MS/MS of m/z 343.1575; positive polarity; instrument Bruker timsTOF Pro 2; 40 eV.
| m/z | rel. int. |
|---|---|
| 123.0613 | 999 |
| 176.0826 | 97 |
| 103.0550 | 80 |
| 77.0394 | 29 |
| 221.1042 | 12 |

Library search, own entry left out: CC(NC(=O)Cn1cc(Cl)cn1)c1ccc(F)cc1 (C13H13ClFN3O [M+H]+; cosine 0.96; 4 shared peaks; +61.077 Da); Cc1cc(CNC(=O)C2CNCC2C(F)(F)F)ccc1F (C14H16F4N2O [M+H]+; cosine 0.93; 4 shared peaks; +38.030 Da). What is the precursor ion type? [M+H]+. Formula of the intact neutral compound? C18H19FN4O2. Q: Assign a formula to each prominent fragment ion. 123.0613 C8H8F+. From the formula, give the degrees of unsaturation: 11. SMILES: Cc1ccc(CNC(=O)c2cc(N3CCNC(=O)C3)ccn2)cc1F.
